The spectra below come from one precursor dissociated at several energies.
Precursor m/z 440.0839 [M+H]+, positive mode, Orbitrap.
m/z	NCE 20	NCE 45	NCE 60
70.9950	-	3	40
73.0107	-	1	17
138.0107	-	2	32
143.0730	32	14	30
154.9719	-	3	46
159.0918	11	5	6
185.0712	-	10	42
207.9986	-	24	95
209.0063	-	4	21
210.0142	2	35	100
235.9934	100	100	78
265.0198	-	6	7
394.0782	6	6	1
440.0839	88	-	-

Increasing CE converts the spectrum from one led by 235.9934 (C11H7ClNOS+) to one led by 210.0142 (C10H9ClNS+).
{"fragments": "235.9934 C11H7ClNOS+; 210.0142 C10H9ClNS+; 207.9986 C10H7ClNS+; 185.0712 C11H9N2O+; 159.0918 C10H11N2+; 143.0730 C10H9N+", "formula": "C22H18ClN3O3S", "class": "Carboxylic acids and derivatives / Amino acids, peptides, and analogues", "smiles": "Cc1nc(-c2ccccc2Cl)sc1C(=O)NC(Cc1c[nH]c2ccccc12)C(=O)O"}
